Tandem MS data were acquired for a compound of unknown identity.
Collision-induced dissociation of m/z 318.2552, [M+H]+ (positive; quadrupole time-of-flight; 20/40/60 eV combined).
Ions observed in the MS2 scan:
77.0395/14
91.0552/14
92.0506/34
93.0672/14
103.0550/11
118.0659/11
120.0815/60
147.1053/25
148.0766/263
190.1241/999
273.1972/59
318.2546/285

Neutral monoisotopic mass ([M+H]+): 318.2552 - 1.0073 = 317.2479 Da
A 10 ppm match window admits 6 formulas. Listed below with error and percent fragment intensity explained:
C16H32FN3O2 +0.2 ppm, 1%
C17H36NO2P -1.4 ppm, 0%
C18H36ClNO -2.0 ppm, 0%
C19H31N3O +3.8 ppm, 99%
C12H28FN9 +8.7 ppm, 6%
Unlike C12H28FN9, C19H31N3O can explain m/z 190.1241, namely as C12H16NO+.
Best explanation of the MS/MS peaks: C19H31N3O (+3.8 ppm, RDBE 6).
Given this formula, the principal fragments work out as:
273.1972 C17H25N2O+, loss of dimethylamine or ethylamine (C2H7N)
190.1241 C12H16NO+, loss of C7H16N2
148.0766 C9H10NO+, loss of C10H22N2
120.0815 C8H10N+, loss of C11H22N2O
92.0506 C6H6N+, loss of C13H26N2O
Assign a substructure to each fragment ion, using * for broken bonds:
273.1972 *CC1(NC(=O)c2ccc(N(CC)C(C)C)cc2)CCC1
190.1241 *C(=O)c1ccc(N(CC)C(C)C)cc1
148.0766 *C(=O)c1ccc(N(*)CC)cc1
120.0815 *c1ccc(N(*)CC)cc1
What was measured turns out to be CCN(c1ccc(C(=O)NC2(CN(C)C)CCC2)cc1)C(C)C, i.e. C19H31N3O.
